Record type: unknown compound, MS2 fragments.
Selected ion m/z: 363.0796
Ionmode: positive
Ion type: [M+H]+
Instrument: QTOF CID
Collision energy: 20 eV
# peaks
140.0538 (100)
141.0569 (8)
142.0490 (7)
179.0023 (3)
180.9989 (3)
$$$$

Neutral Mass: 362.0717
Precursor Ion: C15H16ClN6OS+
Fragments: 140.0538 C7H10NS+
Formula: C15H15ClN6OS
Rdbe: 11
Groups: amide, benzene ring, thiazole, aryl chloride
Smiles: c1(C(=O)NC(C)(C)c2ncc(C)s2)ccc(-n2cnnn2)cc1Cl
